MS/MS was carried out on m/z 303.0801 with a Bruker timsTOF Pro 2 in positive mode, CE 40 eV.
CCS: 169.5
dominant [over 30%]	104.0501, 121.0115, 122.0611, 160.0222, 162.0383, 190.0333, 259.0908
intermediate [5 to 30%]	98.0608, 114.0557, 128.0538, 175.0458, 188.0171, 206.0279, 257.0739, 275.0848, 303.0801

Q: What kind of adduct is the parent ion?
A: [M+H]+
Q: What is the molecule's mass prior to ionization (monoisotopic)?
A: 302.0725
Q: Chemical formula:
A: C15H14N2O3S
Q: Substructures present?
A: carboxylic acid; amide; benzene ring; pyrrolidine; thiazole
Q: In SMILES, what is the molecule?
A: C1CCC(C(=O)O)N1C(=O)c1cnc(-c2ccccc2)s1
